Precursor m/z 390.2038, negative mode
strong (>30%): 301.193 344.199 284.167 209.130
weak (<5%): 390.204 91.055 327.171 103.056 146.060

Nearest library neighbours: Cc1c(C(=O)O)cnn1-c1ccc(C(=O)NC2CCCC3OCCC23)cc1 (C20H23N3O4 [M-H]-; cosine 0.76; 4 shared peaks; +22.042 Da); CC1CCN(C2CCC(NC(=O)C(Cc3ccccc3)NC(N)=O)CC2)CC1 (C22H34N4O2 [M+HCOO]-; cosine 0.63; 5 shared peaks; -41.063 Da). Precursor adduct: [M+HCOO]-. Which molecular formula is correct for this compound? C19H27N3O3. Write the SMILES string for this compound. NC(=O)NC(Cc1ccccc1)C(=O)NC1CCOC2(CCCC2)C1. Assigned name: 2-(carbamoylamino)-N-{6-oxaspiro[4.5]decan-9-yl}-3-phenylpropanamide. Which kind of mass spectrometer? Bruker timsTOF Pro 2. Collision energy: 20/40/60 eV combined. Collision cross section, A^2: 196.1.
